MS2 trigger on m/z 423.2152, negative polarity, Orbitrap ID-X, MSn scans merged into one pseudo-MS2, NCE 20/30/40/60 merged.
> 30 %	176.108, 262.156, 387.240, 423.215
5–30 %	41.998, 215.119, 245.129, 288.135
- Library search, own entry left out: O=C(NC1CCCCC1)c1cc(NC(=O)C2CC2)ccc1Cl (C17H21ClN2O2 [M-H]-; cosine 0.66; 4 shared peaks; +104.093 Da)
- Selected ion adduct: [M+Cl]-
- Molecule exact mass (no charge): 388.2474
- Formula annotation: C21H32N4O3
- Identify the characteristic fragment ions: 41.998 = cyanate
- Propose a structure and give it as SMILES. O=C(Nc1ccc(C(=O)NCCNC(=O)NC2CCCCC2)cc1)C(C)(C)C
